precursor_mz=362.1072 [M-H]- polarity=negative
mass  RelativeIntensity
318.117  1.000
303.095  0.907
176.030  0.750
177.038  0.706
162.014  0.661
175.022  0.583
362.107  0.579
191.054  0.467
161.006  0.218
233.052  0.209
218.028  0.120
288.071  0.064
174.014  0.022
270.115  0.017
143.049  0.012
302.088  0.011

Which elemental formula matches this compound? C18H21NO5S. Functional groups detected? carboxylic acid; amide; methoxy; benzene ring; thiophene. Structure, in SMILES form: c12ccc(OC)cc1c(C)c(C(=O)N(CC(=O)O)C1CCOCC1)s2. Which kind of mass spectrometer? Bruker timsTOF Pro 2. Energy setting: 20/40/60 eV combined. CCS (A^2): 192.4.
